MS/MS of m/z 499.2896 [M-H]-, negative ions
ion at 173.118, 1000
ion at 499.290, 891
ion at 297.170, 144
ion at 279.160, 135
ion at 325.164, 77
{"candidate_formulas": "C24H43F3O7 (+1.6 ppm), C27H43ClF2N2O2 (-2.5 ppm), C21H49N4O3PS2 (-3.0 ppm), C26H44O9 (-3.3 ppm); 69 CHNOPSFCl formulas within 5 ppm", "formula": "C26H44O9", "precursor_ion": "C26H43O9-", "fragments": "297.170 C16H25O5-; 279.160 C16H23O4-; 173.118 C9H17O3-", "np_class": "Polyketides; Linear polyketides; Open-chain polyketides", "name": "Mupirocin", "smiles": "CC(=CC(=O)OCCCCCCCCC(=O)O)CC1OCC(CC2OC2C(C)C(C)O)C(O)C1O", "instrument": "Orbitrap ID-X", "collision_energy": "NCE 20"}
